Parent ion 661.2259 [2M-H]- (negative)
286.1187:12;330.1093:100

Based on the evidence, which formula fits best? C16H17N3O5
Assigned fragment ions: 330.1093 C16H16N3O5-, 286.1187 C15H16N3O3-
Report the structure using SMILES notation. c1c(CNC(=O)C2COCCO2)cccc1-n1ccc(C(=O)O)n1
Identified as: 1-(3-{[(1,4-dioxan-2-yl)formamido]methyl}phenyl)-1H-pyrazole-3-carboxylic acid
MS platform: Bruker timsTOF Pro 2
Collision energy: 20 eV
Collision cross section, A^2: 255.9
